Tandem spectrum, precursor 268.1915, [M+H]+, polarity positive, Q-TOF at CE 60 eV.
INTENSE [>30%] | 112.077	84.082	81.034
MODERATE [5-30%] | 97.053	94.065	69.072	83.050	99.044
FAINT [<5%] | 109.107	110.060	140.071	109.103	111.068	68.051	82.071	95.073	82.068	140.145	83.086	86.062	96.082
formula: C15H25NO3
smiles: CC(C1CCCCC1)N(C)C(=O)C1CC(C(=O)O)C1
